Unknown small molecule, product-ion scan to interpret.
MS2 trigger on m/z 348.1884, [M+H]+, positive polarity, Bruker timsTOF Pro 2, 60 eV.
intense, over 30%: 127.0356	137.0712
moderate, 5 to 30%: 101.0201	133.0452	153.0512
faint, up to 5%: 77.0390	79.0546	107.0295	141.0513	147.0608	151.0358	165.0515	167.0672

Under [M+H]+, neutral M equals 348.1884 - 1.0073 = 347.1811 Da.
Mass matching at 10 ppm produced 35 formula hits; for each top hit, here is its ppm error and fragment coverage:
C19H23F2N3O +0.6 ppm, 100%
C16H24F3N3O2 -2.7 ppm, 93%
C16H27F2N3OS -9.1 ppm, 93%
Fragment-based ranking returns C19H23F2N3O; error = +0.6 ppm, RDBE = 9.
Assigned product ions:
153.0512 C9H7F2+, loss of C10H17N3O
137.0712 C7H9N2O+, loss of C12H15F2N
133.0452 C9H6F+, loss of C10H18FN3O
127.0356 C7H5F2+, loss of C12H19N3O
107.0295 C7H4F+, loss of C12H20FN3O
Here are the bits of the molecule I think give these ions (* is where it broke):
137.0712 *C(=O)c1c(C)nn(C)c1C
127.0356 *Cc1ccc(F)c(F)c1
Pretty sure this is 4-[(3,4-difluorophenyl)methyl]-1-(1,3,5-trimethyl-1H-pyrazole-4-carbonyl)piperidine, C19H23F2N3O, SMILES Cc1nn(C)c(C)c1C(=O)N1CCC(Cc2ccc(F)c(F)c2)CC1.
